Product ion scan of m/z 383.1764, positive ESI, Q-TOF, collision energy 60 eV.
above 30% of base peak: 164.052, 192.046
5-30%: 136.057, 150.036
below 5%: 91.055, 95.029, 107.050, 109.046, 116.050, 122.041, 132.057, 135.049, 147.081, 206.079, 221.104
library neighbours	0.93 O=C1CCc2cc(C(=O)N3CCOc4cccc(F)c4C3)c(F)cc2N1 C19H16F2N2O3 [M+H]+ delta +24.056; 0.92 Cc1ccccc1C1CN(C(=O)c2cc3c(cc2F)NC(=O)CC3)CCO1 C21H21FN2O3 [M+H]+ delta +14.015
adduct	[M+H]+
formula	C22H23FN2O3
fragments	192.046 C10H7FNO2+, 164.052 C9H7FNO+, 150.036 C8H5FNO+, 136.057 C8H7FN+, 135.049 C8H6FN+, 122.041 C7H5FN+, 109.046 C7H6F+, 91.055 C7H7+
name	6-[2-(4-ethoxyphenyl)pyrrolidine-1-carbonyl]-7-fluoro-1,2,3,4-tetrahydroquinolin-2-one
smiles	CCOc1ccc(C2CCCN2C(=O)c2cc3c(cc2F)NC(=O)CC3)cc1
